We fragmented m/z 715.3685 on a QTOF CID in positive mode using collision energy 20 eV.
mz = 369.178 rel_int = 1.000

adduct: [2M+Na]+
neutral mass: 346.1893
formula: C19H26N2O4
rdbe: 8
